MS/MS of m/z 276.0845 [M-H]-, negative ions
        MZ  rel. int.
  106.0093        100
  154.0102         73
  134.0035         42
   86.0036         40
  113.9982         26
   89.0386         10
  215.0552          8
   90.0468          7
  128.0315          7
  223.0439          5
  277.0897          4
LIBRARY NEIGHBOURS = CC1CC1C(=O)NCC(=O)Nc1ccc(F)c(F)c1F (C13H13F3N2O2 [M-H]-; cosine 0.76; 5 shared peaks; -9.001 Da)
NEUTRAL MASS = 277.0914
CANDIDATE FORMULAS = C15H13F2NO2 (+1.2 ppm), C9H15F4NO4 (-7.0 ppm), C10H16FN3O3S (+7.7 ppm), C9H16ClN5O3 (-8.6 ppm), C21H11N (+9.5 ppm); 28 CHNOPSFCl formulas within 10 ppm
FORMULA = C15H13F2NO2
SMILES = COCc1cccc(C(=O)Nc2ccc(F)c(F)c2)c1
INSTRUMENT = Bruker timsTOF Pro 2
COLLISION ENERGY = 60 eV
CCS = 171.7
